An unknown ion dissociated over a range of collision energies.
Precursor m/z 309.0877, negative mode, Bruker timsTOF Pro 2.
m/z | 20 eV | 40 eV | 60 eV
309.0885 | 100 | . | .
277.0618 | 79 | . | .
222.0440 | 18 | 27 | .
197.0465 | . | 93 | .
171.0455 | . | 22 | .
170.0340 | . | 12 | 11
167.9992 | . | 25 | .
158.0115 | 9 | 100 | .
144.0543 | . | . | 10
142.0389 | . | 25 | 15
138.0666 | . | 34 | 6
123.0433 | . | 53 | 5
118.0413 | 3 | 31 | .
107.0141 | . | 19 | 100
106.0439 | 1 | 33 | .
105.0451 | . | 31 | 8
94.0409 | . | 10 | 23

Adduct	[M-H]-
Fragments	277.0618 C11H10ClN6O-, 158.0115 C5H5ClN3O-, 138.0666 C6H8N3O-, 118.0413 C6H4N3-, 105.0451 C6H5N2-, 94.0409 C4H4N3-
Formula	C12H15ClN6O2
Smiles	COc1ncc(Cl)c(N2CC(OC)C(c3c[nH]nn3)C2)n1
Name	5-chloro-2-methoxy-4-[(3S,4S)-3-methoxy-4-(1H-1,2,3-triazol-4-yl)pyrrolidin-1-yl]pyrimidine
